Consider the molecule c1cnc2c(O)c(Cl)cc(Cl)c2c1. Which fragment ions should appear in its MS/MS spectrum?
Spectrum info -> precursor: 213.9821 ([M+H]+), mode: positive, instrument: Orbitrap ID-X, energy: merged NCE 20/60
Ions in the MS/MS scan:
114.034;2 [C8H4N+] 115.042;6 [C8H5N+] 122.999;14 150.010;25 [C8H5ClN+] 151.018;18 [C8H6ClN+] 164.997;3 179.013;18 [C9H6ClNO+] 213.982;100 [C9H6Cl2NO+]
